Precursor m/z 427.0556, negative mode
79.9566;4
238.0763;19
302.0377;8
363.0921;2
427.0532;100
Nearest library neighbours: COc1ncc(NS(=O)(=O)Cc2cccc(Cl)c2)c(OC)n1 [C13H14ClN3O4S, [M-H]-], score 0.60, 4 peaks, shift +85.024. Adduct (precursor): [M-H]-. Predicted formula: C18H21ClN2O4S2. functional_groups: aniline nitrogen; sulfonamide; benzene ring; aryl chloride. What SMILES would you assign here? CCS(=O)(=O)N1CCc2ccc(NS(=O)(=O)Cc3ccc(Cl)cc3)cc2C1. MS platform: Orbitrap ID-X. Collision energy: NCE 20%.
